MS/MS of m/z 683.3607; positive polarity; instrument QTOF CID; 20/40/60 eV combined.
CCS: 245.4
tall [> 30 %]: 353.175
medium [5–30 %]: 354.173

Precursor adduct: [2M+Na]+
Neutral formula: C18H23FN4O
